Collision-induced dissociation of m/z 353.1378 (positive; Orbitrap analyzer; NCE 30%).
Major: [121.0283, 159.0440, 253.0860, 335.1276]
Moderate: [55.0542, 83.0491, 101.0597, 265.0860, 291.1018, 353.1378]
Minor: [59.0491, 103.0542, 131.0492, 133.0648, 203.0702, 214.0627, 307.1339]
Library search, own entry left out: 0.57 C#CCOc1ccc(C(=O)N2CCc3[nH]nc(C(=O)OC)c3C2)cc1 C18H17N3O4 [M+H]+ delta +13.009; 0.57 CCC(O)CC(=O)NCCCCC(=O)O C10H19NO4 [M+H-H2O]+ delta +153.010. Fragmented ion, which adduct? [M+H]+. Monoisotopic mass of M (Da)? 352.1311. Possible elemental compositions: C9H20F4N6O2S (+0.2 ppm), C19H22F2O2S (-0.9 ppm), C21H20O5 (-1.6 ppm), C14H17FN6O4 (+2.8 ppm), C16H23F3O3S (-4.2 ppm); 42 CHNOPSFCl formulas within 5 ppm. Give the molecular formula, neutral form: C21H20O5. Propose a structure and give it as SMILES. C#CCOc1ccc(C(=O)c2ccc(OCCCCC(=O)O)cc2)cc1. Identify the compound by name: 5-(4-(4-(Prop-2-yn-1-yloxy)benzoyl)phenoxy)pentanoic acid.
